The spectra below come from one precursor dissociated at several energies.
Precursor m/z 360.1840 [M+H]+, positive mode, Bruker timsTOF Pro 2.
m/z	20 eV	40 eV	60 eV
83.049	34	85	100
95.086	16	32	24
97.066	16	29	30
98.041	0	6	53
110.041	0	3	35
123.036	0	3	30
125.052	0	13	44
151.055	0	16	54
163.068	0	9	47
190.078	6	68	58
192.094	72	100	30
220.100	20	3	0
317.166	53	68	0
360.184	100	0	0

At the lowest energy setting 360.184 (C18H23FN5O2+) is the base peak; at the highest, 83.049 (C5H7O+) is.
FRAGMENTS	220.100 C10H11FN5+, 151.055 C9H8FO+, 110.041 C6H5FN+, 97.066 C6H9O+, 95.086 C7H11+, 83.049 C5H7O+
FORMULA	C18H22FN5O2
NAME	N-[5-(5-cyclopropyl-1H-1,2,3,4-tetrazol-1-yl)-2-fluorophenyl]-2-(oxan-4-yl)propanamide
SMILES	CC(C(=O)Nc1cc(-n2nnnc2C2CC2)ccc1F)C1CCOCC1
